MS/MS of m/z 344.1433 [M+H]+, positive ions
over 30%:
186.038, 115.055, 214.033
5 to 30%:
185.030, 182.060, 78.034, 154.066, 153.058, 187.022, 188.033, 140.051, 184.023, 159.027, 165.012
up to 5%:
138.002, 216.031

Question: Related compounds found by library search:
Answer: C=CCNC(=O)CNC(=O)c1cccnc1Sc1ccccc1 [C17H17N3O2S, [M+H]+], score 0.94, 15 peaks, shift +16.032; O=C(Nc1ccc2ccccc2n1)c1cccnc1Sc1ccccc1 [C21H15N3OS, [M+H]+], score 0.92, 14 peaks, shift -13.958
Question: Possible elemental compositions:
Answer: C18H21N3O2S (+1.7 ppm), C10H17N9O5 (+2.2 ppm), C18H18FN3O3 (+8.2 ppm); 59 CHNOPSFCl formulas within 10 ppm
Question: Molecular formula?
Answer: C18H21N3O2S
Question: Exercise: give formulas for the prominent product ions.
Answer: 214.033 C12H8NOS+, 186.038 C11H8NS+, 185.030 C11H7NS+, 184.023 C11H6NS+, 138.002 C6H4NOS+, 78.034 C5H4N+
Question: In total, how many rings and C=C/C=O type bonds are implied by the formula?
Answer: 10
Question: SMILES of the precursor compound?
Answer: CCNC(=O)CN(CC)C(=O)c1cccnc1Sc1ccccc1
Question: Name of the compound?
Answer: N-ethyl-2-{N-ethyl-1-[2-(phenylsulfanyl)pyridin-3-yl]formamido}acetamide
Question: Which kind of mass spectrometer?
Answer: Bruker timsTOF Pro 2
Question: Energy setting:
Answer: 60 eV
Question: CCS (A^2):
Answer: 182.2
